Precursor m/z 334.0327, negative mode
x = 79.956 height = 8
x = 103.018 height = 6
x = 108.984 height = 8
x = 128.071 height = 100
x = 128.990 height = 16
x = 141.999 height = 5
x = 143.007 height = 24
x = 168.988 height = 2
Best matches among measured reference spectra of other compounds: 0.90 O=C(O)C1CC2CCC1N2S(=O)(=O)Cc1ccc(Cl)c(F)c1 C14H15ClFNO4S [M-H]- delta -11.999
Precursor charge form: [M-H]-
Candidate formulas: C12H7F2N7OS (-0.3 ppm), C13H15ClFNO4S (+1.6 ppm), C14H16ClF2NS2 (+5.7 ppm); 96 CHNOPSFCl formulas within 10 ppm
Molecular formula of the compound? C13H15ClFNO4S
Interpreted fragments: 143.007 C7H5ClF-, 128.990 C6H3ClF-, 128.071 C6H10NO2-
Identify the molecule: 1-[(4-chloro-3-fluorophenyl)methanesulfonyl]piperidine-2-carboxylic acid
Tentative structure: O=C(O)C1CCCCN1S(=O)(=O)Cc1ccc(Cl)c(F)c1
Instrument: Bruker timsTOF Pro 2
CE: 60 eV
CCS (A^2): 169.2
